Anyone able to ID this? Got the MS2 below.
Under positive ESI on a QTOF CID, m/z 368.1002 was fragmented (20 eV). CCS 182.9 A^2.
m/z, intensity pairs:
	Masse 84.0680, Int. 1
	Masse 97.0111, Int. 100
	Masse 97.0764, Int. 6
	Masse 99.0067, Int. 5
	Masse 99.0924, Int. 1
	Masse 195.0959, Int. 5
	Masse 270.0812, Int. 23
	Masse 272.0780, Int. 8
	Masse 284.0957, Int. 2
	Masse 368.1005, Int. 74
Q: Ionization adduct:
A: [M+H]+
Q: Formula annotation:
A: C17H19ClFN3OS
Q: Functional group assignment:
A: amide; tertiary amine; benzene ring; piperazine; thiophene; aryl fluoride; aryl chloride
Q: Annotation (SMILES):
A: O=C(CN1CCN(Cc2cccs2)CC1)Nc1ccc(F)cc1Cl
